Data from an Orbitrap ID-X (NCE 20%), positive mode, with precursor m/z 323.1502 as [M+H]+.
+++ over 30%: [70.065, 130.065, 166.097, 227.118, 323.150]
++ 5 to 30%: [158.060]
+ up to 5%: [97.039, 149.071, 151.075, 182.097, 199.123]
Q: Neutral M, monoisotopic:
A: 322.1430
Q: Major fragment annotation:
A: 227.118 C14H15N2O+, 166.097 C8H12N3O+, 70.065 C4H8N+
Q: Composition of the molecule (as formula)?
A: C18H18N4O2
Q: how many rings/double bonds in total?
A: 12
Q: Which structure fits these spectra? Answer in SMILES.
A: O=C(Cc1c[nH]c2ccccc12)N1CCC(Oc2cnccn2)C1
